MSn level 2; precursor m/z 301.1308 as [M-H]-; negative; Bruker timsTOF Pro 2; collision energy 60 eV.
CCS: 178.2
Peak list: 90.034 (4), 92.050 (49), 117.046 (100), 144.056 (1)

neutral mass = 302.1379
precursor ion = C15H17N4O3-
fragments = 92.050 C6H6N-
formula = C15H18N4O3
rdbe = 9
groups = carboxylic acid, amide, benzene ring
smiles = CCC(C)(CC(=O)O)NC(=O)c1cnn(-c2ccccc2)n1
